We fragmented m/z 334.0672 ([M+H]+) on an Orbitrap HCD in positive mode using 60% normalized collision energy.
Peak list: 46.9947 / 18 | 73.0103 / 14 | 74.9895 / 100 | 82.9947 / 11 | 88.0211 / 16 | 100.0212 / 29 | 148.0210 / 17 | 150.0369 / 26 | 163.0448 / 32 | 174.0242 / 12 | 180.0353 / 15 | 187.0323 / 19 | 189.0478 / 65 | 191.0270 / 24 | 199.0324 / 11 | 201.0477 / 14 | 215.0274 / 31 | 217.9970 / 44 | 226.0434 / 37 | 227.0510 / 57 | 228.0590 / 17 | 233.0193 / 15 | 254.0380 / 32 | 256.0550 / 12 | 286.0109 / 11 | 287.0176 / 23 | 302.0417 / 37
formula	C15H15N3O2S2
smiles	COC(=O)c1c(SC)nn(-c2nc3c(C)cccc3s2)c1C
